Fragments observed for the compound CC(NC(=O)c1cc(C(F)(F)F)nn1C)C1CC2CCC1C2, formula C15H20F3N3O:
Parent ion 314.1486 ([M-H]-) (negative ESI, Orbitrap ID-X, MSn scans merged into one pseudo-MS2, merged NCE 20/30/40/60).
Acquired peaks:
STRONG [above 30% of base peak]: 64.0065, 68.9955 [CF3-], 79.0299 [C4H3N2-], 149.0328 [C5H4F3N2-], 314.1478 [C15H19F3N3O-]
MEDIUM [5-30%]: 54.0348 [C3H4N-], 65.0143, 193.0224
